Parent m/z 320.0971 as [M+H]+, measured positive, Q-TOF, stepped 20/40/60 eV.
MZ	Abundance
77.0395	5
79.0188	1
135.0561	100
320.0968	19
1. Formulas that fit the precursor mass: C17H13N5S (+2.1 ppm), C16H15ClFN3O (+3.3 ppm), C13H19ClFN3OS (-7.3 ppm), C13H15F2NO6 (+9.7 ppm); 56 CHNOPSFCl formulas within 10 ppm
2. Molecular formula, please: C16H15ClFN3O
3. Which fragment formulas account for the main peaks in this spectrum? 135.0561 C7H7N2O+
4. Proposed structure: O=C(c1cc2n(n1)CCC2)N1CCc2c(Cl)cc(F)cc2C1
